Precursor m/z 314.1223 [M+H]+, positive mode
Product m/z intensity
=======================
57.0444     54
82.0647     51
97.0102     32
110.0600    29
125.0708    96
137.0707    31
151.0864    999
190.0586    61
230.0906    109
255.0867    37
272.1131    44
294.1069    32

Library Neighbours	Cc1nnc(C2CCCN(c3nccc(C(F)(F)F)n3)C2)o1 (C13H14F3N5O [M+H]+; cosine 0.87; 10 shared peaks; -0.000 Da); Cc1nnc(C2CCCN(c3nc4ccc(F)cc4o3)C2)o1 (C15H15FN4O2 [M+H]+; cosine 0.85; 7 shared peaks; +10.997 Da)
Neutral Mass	313.1150
Formula	C13H14F3N5O
Fragments	151.0864 C8H11N2O+, 82.0647 C5H8N+
Smiles	FC(F)(F)c1cccc(OC2CN(CCn3ccnn3)C2)n1
Instrument	Orbitrap ID-X
Collision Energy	NCE 45
